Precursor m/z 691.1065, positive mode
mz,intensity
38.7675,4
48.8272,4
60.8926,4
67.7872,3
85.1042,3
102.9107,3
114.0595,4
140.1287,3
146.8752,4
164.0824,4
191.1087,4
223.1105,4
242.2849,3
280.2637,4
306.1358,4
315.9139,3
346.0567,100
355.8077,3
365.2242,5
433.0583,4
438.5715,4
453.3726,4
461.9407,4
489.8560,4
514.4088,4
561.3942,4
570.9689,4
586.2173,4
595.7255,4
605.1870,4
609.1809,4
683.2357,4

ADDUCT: [2M+H]+
FORMULA: C17H15NO3S2
PRECURSOR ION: C34H31N2O6S4+
RDBE: 11
SMILES: CS(=O)(=O)c1ccc(CNC(=O)c2csc3ccccc23)cc1
NAME: N-[(4-methanesulfonylphenyl)methyl]-1-benzothiophene-3-carboxamide
INSTRUMENT: Bruker timsTOF Pro 2
COLLISION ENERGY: 40 eV
CCS: 286.9
